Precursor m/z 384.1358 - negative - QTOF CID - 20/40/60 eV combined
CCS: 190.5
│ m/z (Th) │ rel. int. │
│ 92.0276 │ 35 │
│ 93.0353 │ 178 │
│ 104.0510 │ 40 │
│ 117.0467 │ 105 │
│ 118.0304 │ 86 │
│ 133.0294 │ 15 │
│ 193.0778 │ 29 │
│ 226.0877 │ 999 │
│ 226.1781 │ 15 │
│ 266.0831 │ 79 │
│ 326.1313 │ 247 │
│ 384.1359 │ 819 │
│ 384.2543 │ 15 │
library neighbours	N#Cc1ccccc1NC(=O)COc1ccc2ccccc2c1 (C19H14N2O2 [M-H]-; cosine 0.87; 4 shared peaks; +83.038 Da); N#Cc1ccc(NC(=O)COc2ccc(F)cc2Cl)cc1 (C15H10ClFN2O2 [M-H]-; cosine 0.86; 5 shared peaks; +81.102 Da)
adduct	[M-H]-
neutral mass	385.1426
formula	C23H19N3O3
precursor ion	C23H18N3O3-
fragments	266.0831 C16H12NO3-, 226.0877 C14H12NO2-, 118.0304 C7H4NO-, 117.0467 C7H5N2-, 104.0510 C7H6N-, 93.0353 C6H5O-
smiles	N#Cc1ccccc1NC(=O)COc1cccc(C(=O)NCc2ccccc2)c1
name	N-benzyl-3-{[(2-cyanophenyl)carbamoyl]methoxy}benzamide
